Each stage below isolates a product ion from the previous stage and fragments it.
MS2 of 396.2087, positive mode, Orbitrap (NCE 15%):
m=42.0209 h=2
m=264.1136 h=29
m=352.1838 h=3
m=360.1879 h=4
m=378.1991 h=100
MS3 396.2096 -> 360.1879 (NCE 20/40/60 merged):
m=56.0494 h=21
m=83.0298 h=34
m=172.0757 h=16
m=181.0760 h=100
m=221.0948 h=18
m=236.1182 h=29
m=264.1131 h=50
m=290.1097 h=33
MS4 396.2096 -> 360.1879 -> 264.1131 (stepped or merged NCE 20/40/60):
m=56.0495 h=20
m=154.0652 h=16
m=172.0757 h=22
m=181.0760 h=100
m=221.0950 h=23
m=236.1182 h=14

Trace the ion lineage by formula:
C21H27BN3O4+ -(H4O2)-> C21H23BN3O2+ -(C5H9BO)-> C16H14N3O+
Question: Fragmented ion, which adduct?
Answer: [M+H-H2O]+
Question: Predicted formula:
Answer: C21H28BN3O5
Question: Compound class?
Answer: Carboxylic acids and derivatives / Amino acids, peptides, and analogues
Question: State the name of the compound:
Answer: Delanzomib
Question: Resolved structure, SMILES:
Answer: CC(C)CC(NC(=O)C(NC(=O)c1cccc(-c2ccccc2)n1)C(C)O)B(O)O
